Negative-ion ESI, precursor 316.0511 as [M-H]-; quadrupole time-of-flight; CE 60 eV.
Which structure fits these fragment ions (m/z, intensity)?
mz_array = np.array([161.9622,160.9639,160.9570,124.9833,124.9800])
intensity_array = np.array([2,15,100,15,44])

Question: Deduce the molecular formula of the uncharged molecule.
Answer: C14H17Cl2NO3
Question: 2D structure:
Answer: O=C(O)C1CCCN(CCOc2ccc(Cl)cc2Cl)C1
